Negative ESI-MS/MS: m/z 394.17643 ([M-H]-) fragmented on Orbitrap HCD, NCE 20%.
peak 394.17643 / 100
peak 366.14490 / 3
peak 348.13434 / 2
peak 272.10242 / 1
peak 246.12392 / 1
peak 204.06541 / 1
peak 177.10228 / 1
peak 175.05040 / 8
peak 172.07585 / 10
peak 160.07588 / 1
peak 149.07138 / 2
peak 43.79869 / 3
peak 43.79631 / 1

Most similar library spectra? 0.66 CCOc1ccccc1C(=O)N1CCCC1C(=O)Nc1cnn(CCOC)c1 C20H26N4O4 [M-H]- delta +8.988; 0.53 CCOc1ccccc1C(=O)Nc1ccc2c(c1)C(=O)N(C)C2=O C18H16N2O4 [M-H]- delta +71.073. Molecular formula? C22H25N3O4. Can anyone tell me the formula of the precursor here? C22H24N3O4-. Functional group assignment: amide; benzene ring; pyrrolidine. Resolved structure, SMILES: CCOc1ccccc1C(=O)N1CCCC1C(=O)Nc1cccc(C(=O)NC)c1.
